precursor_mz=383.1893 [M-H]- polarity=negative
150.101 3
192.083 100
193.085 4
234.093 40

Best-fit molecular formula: C21H25FN4O2. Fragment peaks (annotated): 192.083 C11H11FNO-. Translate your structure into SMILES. Cc1cc(CNC(=O)C2CCC(=O)N(C3CC3)C2c2ccnn2C)ccc1F. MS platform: Bruker timsTOF Pro 2. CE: 40 eV. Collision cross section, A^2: 197.5.
